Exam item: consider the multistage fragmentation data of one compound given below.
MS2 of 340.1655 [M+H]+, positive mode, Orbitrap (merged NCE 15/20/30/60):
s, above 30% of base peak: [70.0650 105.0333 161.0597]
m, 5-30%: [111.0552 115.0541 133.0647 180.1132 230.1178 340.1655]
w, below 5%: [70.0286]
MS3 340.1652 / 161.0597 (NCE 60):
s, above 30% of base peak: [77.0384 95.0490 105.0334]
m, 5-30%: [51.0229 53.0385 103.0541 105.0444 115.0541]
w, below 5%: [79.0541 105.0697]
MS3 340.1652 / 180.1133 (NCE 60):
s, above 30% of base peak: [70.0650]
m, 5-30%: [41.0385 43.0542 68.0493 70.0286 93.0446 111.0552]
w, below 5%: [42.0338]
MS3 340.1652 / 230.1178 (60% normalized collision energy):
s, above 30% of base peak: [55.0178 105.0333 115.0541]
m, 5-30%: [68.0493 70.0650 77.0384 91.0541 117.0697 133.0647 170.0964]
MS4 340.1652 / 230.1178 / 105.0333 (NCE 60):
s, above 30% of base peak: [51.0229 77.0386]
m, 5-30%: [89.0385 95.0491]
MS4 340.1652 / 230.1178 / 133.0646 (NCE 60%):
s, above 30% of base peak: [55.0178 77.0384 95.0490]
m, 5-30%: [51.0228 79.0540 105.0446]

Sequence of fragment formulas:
C19H22N3O3+, minus C9H13N3O gives C10H9O2+
C19H22N3O3+, minus C10H8O2 gives C9H14N3O+
C19H22N3O3+, minus C5H6N2O gives C14H16NO2+, minus C7H11NO gives C7H5O+
C19H22N3O3+, minus C5H6N2O gives C14H16NO2+, minus C5H7NO gives C9H9O+
Question: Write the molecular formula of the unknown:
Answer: C19H21N3O3
Question: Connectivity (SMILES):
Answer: Cc1nccc(OC2CCN(C(=O)CCC(=O)c3ccccc3)C2)n1
